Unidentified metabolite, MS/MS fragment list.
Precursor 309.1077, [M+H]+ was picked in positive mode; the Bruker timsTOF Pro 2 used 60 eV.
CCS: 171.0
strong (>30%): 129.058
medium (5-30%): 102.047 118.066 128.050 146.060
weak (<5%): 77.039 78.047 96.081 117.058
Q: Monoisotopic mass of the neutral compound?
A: 308.0995
Q: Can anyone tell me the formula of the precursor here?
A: C15H18FN2O2S+
Q: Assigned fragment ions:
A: 129.058 C9H7N+; 128.050 C9H6N+
Q: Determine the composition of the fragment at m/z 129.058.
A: C9H7N+
Q: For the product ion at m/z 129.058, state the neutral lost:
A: C6H11FNO2S
Q: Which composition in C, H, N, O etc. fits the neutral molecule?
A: C15H17FN2O2S
Q: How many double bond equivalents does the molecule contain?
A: 8
Q: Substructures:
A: sulfonamide; benzene ring; pyridine; piperidine
Q: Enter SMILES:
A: CC1(F)CCCN(S(=O)(=O)c2ccc3ncccc3c2)C1
Q: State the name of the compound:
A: 6-[(3-fluoro-3-methylpiperidin-1-yl)sulfonyl]quinoline
